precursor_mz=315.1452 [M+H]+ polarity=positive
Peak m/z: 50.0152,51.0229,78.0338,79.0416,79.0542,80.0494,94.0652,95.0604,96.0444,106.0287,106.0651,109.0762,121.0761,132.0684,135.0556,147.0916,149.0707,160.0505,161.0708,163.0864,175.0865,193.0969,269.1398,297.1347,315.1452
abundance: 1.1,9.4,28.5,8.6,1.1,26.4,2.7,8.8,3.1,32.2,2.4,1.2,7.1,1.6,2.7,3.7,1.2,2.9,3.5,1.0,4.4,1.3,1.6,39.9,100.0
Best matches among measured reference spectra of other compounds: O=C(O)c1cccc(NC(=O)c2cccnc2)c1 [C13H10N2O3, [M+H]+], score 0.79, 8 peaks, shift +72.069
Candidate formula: C16H18N4O3
Proposed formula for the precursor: C16H19N4O3+
Annotation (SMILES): Cn1cc(C2CC(C(=O)O)CN(C(=O)c3ccncc3)C2)cn1
MS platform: Orbitrap ID-X, MSn scans merged into one pseudo-MS2
Which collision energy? NCE 15/20/30/40/60 merged
